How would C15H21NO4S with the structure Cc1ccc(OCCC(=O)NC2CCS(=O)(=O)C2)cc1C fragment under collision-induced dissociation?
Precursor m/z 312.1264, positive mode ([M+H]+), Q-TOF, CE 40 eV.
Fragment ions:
77.039:4[C6H5+] 79.055:9[C6H7+] 91.055:7[C7H7+] 103.055:4[C8H7+] 105.070:70[C8H9+] 107.086:22[C8H11+] 119.017:6[C4H7O2S+] 123.081:13[C8H11O+] 133.076:2 135.081:100[C9H11O+] 136.043:4[C4H10NO2S+] 177.092:21[C11H13O2+]
CCS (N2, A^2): 182.6
